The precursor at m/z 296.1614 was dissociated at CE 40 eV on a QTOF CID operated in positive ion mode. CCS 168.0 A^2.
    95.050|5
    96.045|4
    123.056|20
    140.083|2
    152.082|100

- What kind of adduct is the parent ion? [M+H]+
- Monoisotopic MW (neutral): 295.1532
- Candidate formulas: C17H20F3N (-2.2 ppm), C14H21N3O4 (+3.1 ppm), C9H22ClN7O2 (+6.0 ppm), C14H24ClF2NO (+9.1 ppm); 20 CHNOPSFCl formulas within 10 ppm
- What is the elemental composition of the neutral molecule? C14H21N3O4
- Top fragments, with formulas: 152.082 C7H10N3O+, 123.056 C6H7N2O+, 95.050 C6H7O+
- What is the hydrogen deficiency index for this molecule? 6
- Substructure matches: carboxylic acid; methoxy; pyrimidine
- Structure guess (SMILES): O=C(O)C(CNc1nc(C)cc(OC)n1)C1CCOCC1
